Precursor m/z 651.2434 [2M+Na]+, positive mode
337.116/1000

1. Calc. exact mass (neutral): 314.1267
2. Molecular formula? C17H18N2O4
3. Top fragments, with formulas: 337.116 C17H18N2NaO4+
4. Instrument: Bruker timsTOF Pro 2
5. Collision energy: 20/40/60 eV combined
6. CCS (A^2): 244.6
